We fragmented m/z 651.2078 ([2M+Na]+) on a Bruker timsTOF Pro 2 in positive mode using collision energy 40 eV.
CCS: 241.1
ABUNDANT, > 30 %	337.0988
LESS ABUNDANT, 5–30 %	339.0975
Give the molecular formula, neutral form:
C17H18N2O2S
DBE:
10
